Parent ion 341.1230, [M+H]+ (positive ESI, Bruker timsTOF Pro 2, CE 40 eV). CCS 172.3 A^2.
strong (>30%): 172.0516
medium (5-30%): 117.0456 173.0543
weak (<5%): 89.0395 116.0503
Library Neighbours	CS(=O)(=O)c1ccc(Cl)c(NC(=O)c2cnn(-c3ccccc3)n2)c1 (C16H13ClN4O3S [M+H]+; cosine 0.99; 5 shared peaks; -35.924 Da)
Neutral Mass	340.1147
Formula	C15H15F3N4O2
Groups	amide, benzene ring, morpholine, trifluoromethyl
Smiles	CC1OCCN(C(=O)c2cnn(-c3ccccc3)n2)C1C(F)(F)F
Name	rac-(2R,3R)-2-methyl-4-(2-phenyl-2H-1,2,3-triazole-4-carbonyl)-3-(trifluoromethyl)morpholine
